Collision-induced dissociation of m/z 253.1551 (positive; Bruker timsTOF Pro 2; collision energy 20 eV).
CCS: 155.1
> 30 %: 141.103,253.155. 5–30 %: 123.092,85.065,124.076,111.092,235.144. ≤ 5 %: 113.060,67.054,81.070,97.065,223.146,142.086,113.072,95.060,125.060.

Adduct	[M+H]+
Neutral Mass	252.1474
Candidate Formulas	C13H20N2O3 (+1.7 ppm), C10H21FN2O4 (-2.8 ppm), C8H21ClN6O (+5.1 ppm), C11H17FN6 (-8.1 ppm); 10 CHNOPSFCl formulas within 10 ppm
Formula	C13H20N2O3
Neutral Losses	H2O (water) to 235.144
Smiles	C1CCC(Cc2noc(C3CCOCC3)n2)OC1
